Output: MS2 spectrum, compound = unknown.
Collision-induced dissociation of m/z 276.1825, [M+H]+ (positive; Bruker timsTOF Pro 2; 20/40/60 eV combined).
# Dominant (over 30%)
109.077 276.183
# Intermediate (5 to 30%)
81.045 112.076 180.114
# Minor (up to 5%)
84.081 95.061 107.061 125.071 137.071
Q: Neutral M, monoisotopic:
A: 275.1746
Q: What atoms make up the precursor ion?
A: C14H22N5O+
Q: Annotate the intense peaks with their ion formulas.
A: 180.114 C9H14N3O+, 109.077 C6H9N2+, 81.045 C4H5N2+
Q: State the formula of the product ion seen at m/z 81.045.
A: C4H5N2+
Q: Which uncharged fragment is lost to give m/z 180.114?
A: C5H8N2
Q: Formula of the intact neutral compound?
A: C14H21N5O
Q: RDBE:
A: 7
Q: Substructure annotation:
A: tertiary amine, morpholine, imidazole, pyrazole
Q: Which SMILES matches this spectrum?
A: CCn1ccnc1CN1CCOC(Cn2cccn2)C1
